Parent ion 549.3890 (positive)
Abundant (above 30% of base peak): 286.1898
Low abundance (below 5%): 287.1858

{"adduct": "[2M+Na]+", "formula": "C15H25N3O", "fragments": "286.1898 C15H25N3NaO+", "instrument": "Bruker timsTOF Pro 2", "collision_energy": "60 eV", "ccs": "236.8"}
